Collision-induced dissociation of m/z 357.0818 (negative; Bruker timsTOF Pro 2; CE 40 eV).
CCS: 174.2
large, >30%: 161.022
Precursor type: [M+HCOO]-. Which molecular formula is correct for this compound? C13H11F3N4O2. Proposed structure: N#Cc1ncn(CC(O)COc2ccccc2C(F)(F)F)n1.
